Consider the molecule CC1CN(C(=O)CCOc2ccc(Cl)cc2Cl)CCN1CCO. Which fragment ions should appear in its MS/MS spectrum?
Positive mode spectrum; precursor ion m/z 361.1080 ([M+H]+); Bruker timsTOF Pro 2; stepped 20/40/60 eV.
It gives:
- 30-100%: 361.108
- 5-30%: 88.076 124.076 138.092 145.134 174.972 300.056 304.050
